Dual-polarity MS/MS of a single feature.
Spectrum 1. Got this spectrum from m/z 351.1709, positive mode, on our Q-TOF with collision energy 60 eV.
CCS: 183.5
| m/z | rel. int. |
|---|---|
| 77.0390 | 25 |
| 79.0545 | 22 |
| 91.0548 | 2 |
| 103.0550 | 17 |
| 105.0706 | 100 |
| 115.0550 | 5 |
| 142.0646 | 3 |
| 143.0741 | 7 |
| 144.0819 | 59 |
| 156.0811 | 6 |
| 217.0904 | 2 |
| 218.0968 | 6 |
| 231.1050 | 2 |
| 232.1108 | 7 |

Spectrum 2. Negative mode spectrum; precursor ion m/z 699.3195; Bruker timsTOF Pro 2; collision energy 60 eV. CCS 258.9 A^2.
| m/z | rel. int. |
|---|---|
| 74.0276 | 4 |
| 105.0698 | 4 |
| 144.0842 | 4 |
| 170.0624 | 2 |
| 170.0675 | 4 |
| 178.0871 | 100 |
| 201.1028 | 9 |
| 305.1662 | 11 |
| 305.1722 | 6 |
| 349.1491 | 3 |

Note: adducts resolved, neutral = 350.1636 from 351.1709 as [M+H]+; 350.1634 from 699.3195 as [2M-H]-.
1. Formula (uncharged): C21H22N2O3
2. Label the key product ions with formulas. from the [M+H]+ precursor, 144.0819 C10H10N+; 105.0706 C8H9+; 103.0550 C8H7+; 79.0545 C6H7+; 77.0390 C6H5+
3. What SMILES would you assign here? Cc1ccccc1CN(CC(=O)O)C(=O)Cc1c[nH]c2cccc(C)c12
